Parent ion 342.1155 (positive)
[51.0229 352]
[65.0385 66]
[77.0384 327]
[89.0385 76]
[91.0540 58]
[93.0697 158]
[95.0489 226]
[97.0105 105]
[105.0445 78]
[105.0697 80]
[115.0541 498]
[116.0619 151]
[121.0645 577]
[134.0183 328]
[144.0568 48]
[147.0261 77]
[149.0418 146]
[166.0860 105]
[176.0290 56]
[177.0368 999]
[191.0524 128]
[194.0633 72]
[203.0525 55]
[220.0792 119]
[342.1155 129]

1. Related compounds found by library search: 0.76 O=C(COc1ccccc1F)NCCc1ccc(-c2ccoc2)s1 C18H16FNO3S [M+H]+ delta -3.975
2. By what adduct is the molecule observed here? [M+H]+
3. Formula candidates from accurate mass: C11H15N7O6 (-0.5 ppm), C11H23N3O5S2 (+0.9 ppm), C19H19NO3S (-1.0 ppm), C13H18F3NO6 (-1.2 ppm), C13H20N5O2PS (+2.0 ppm); 33 CHNOPSFCl formulas within 5 ppm
4. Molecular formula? C19H19NO3S
5. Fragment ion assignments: 177.0368 C10H9OS+, 134.0183 C8H6S+, 121.0645 C8H9O+, 77.0384 C6H5+, 51.0229 C4H3+
6. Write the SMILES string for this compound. CC(Oc1ccccc1)C(=O)NCCc1ccc(-c2ccoc2)s1
7. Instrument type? Orbitrap ID-X, MSn scans merged into one pseudo-MS2
8. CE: merged NCE 20/30/40/60
